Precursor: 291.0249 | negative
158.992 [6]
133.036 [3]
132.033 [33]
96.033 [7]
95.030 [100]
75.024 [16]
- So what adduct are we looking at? [M-H]-
- From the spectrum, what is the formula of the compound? C13H9FN2O3S
- how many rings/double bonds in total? 10
- SMILES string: O=S(=O)(Nc1noc2ccccc12)c1ccccc1F
- Instrument: Bruker timsTOF Pro 2
- Energy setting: 40 eV
- Collision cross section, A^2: 160.3
